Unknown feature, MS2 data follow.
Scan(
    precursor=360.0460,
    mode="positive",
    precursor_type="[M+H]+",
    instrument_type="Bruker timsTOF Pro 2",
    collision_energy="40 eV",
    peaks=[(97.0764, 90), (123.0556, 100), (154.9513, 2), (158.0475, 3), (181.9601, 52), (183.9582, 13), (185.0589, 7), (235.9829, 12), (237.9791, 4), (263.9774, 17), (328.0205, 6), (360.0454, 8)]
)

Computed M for [M+H]+: 360.0460 - 1.0073 = 359.0387
The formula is C15H14BrN5O (+1.5 ppm, RDBE 11).
Assign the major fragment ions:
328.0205 C14H11BrN5+, loss of CH4O
263.9774 C10H7BrN3O+, loss of C5H8N2
235.9829 C9H7BrN3+, loss of C6H8N2O
185.0589 C10H7N3O+, loss of C5H8BrN2
123.0556 C6H7N2O+, loss of C9H8BrN3
97.0764 C5H9N2+, loss of C10H6BrN3O
Give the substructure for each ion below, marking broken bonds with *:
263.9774 *C(=O)Nc1cnn(-c2ccccc2Br)c1
235.9829 *Nc1cnn(-c2ccccc2Br)c1
185.0589 *C(=O)Nc1cnn(-c2ccccc2*)c1
123.0556 *C(=O)c1cc(C)nn1C
So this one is N-[1-(2-bromophenyl)-1H-pyrazol-4-yl]-1,3-dimethyl-1H-pyrazole-5-carboxamide, C15H14BrN5O, with SMILES Cc1cc(C(=O)Nc2cnn(-c3ccccc3Br)c2)n(C)n1.
